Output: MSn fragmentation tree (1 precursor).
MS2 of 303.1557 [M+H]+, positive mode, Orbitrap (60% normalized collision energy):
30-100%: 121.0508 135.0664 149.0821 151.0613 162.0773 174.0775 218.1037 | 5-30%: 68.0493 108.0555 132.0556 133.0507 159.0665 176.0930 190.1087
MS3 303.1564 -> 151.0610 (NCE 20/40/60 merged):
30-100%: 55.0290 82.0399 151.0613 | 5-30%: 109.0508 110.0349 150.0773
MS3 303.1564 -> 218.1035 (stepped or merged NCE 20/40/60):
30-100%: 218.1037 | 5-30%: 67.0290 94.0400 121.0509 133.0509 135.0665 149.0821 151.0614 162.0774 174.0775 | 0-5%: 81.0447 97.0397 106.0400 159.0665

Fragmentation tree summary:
C14H19N6O2+ -(C4H7NO)-> C10H12N5O+
{"formula": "C14H18N6O2", "smiles": "Cc1nnc2c(N3CCOC(C(=O)NC4CC4)C3)nccn12"}
